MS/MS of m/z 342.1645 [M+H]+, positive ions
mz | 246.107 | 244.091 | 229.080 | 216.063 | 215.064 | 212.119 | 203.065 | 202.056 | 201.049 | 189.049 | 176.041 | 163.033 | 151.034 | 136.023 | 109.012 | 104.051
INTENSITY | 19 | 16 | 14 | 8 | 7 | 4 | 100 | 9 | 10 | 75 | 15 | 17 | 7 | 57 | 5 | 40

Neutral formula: C19H23N3OS
Which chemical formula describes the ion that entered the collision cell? C19H24N3OS+
Top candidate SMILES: O=C(C1CCCC1)N1CCC(c2nc(-c3ccncc3)cs2)CC1
What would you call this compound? 4-[2-(1-cyclopentanecarbonylpiperidin-4-yl)-1,3-thiazol-4-yl]pyridine
MS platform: Bruker timsTOF Pro 2
Collision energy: 60 eV
Collision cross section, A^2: 187.7
